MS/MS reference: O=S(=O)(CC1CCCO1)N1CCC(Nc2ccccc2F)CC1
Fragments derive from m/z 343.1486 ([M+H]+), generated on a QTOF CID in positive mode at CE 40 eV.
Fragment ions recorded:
      Mass     I(rel)
---------------------
   82.0657         19
   83.0498         45
   83.0732         16
   84.0815         69
   85.0660         66
  112.0565         13
  114.0925         23
  130.0326         14
  147.0118         58
  149.0277        100
  168.1388         17
  178.0540         80
